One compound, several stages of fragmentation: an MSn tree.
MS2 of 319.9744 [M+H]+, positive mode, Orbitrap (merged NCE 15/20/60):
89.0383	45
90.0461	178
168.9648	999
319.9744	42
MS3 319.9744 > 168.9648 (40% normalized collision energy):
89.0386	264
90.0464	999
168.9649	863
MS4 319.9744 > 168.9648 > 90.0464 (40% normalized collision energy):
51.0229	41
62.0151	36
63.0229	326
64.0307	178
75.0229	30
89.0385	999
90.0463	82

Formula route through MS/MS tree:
C14H11BrNOS+ -(C7H5NOS)-> C7H6Br+ -(Br)-> C7H6+
Neutral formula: C14H10BrNOS
What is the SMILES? Brc1ccc(CSc2nc3ccccc3o2)cc1
